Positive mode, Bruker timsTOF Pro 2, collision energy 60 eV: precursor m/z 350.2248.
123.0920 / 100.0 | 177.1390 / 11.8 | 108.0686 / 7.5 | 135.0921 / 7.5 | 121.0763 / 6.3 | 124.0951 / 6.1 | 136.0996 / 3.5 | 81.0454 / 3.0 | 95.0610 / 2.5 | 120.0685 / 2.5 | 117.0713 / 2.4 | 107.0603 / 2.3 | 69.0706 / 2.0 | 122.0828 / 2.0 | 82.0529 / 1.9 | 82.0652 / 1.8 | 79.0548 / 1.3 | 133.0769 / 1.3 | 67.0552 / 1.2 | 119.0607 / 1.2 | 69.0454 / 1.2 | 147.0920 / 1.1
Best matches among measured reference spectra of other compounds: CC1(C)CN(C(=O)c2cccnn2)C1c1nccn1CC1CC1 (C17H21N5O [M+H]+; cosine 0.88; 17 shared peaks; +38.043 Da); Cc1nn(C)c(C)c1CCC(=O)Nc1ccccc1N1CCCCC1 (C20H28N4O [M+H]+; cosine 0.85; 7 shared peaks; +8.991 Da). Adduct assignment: [M+H]+. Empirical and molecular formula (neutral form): C19H28FN3O2. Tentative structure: CC1(C)CN(C(=O)C2(CF)CCOCC2)C1c1nccn1CC1CC1.
